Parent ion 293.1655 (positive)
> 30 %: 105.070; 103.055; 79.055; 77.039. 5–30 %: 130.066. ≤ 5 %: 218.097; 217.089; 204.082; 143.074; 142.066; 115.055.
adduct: [M+H]+
neutral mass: 292.1576
formula: C19H20N2O
fragments: 130.066 C9H8N+; 105.070 C8H9+; 103.055 C8H7+; 79.055 C6H7+; 77.039 C6H5+
smiles: N(C)(Cc1ccccc1C)C(=O)Cc1c[nH]c2ccccc12
name: 2-(1H-indol-3-yl)-N-methyl-N-[(2-methylphenyl)methyl]acetamide
instrument: Bruker timsTOF Pro 2
collision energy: 60 eV
ccs: 170.6
